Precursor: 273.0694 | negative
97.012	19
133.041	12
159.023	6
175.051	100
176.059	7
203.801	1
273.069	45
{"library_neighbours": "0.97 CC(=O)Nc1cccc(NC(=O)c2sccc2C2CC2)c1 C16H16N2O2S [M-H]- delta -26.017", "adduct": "[M-H]-", "candidate_formulas": "C9H14F4N2OS (+1.4 ppm), C14H14N2O2S (-3.4 ppm), C8H12FN6O2P (+8.5 ppm), C11H12F6O (-9.3 ppm); 41 CHNOPSFCl formulas within 10 ppm", "formula": "C14H14N2O2S", "groups": "amide; benzene ring; thiophene", "smiles": "c1cc(NC(C)=O)cc(NC(=O)c2sccc2C)c1", "name": "N-(3-acetamidophenyl)-3-methylthiophene-2-carboxamide", "instrument": "Bruker timsTOF Pro 2", "collision_energy": "20/40/60 eV combined", "ccs": "175.0"}
